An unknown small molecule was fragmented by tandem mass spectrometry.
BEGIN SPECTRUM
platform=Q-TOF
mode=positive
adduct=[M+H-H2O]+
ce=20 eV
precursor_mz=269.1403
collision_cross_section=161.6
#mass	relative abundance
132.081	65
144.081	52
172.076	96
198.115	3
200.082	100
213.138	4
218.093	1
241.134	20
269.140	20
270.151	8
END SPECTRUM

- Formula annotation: C15H18N4O2
- What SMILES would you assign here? CC(C)N1CC(=O)N(CCc2cn3ccccc3n2)C1=O
- Molecule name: 3-(2-{imidazo[1,2-a]pyridin-2-yl}ethyl)-1-(propan-2-yl)imidazolidine-2,4-dione
